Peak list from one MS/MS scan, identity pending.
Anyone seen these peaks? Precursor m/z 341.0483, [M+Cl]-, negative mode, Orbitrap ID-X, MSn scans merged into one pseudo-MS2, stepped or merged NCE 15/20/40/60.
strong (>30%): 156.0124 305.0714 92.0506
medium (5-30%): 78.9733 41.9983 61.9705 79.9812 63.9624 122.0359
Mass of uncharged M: 306.0787
Precursor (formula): C13H14ClN4O3S-
Determine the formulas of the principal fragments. 305.0714 C13H13N4O3S-, 156.0124 C6H6NO2S-, 78.9733 HNO2S-
Which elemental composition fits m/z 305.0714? C13H13N4O3S-
Which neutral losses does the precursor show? ClH (hydrogen chloride) to 305.0714
Which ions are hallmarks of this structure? 41.9983 = cyanate
Formula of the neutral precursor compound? C13H14N4O3S
How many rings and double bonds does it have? 9
Substructures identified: amide; sulfonamide; benzene ring
Identify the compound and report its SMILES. O=C(NCCNS(=O)(=O)c1ccccc1)c1cnccn1
